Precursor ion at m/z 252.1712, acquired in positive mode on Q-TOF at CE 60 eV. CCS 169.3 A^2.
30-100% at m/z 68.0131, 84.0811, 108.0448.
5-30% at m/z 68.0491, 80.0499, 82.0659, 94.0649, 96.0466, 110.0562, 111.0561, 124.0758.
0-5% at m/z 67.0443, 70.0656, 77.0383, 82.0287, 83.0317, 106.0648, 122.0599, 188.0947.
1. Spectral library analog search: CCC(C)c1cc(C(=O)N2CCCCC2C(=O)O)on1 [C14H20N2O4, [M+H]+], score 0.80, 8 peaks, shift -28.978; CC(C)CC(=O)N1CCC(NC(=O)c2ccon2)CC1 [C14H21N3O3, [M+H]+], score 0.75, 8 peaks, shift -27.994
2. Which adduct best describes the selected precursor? [M+H]+
3. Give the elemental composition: C13H21N3O2
4. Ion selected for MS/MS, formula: C13H22N3O2+
5. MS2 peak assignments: 108.0448 C6H6NO+, 84.0811 C5H10N+, 68.0131 C3H2NO+
6. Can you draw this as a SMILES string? CCC(C)c1cc(C(=O)N2CCC(CN)C2)on1
